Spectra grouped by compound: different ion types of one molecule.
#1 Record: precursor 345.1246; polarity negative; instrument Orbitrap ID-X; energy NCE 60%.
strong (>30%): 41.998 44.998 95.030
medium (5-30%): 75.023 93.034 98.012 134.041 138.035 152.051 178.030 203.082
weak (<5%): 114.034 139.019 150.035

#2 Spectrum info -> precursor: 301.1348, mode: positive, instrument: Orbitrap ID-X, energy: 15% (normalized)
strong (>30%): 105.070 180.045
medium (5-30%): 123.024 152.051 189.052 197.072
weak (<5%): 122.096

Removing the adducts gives 300.1264 from 345.1246 as [M+HCOO]-; 300.1275 from 301.1348 as [M+H]+.
Elemental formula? C17H17FN2O2
Determine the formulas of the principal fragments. from the [M+HCOO]- precursor, 134.041 C8H5FN-; 98.012 C3H2N2O2-; 95.030 C6H4F-; 75.023 C6H3-; 41.998 CNO-
Annotated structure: CC(NC(=O)CNC(=O)c1cccc(F)c1)c1ccccc1
